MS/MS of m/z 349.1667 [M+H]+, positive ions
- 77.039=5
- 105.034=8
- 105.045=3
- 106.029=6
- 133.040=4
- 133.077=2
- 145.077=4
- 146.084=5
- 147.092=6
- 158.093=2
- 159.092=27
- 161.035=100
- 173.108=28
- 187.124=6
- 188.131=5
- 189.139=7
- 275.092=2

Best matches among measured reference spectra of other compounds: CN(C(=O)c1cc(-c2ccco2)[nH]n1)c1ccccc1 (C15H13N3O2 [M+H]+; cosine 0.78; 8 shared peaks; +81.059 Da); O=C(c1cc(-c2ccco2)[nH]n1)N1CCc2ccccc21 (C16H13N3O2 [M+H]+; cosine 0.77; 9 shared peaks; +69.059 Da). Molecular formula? C20H20N4O2. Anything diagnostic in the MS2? 77.039 = phenyl. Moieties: amide, aniline nitrogen, benzene ring, furan, pyrazole. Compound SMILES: Cc1cccc2c1N(C1CC1)CCN2C(=O)c1cc(-c2ccco2)[nH]n1. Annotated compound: 4-cyclopropyl-1-[5-(furan-2-yl)-1H-pyrazole-3-carbonyl]-5-methyl-1,2,3,4-tetrahydroquinoxaline. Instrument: Bruker timsTOF Pro 2. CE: 40 eV. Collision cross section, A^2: 181.4.
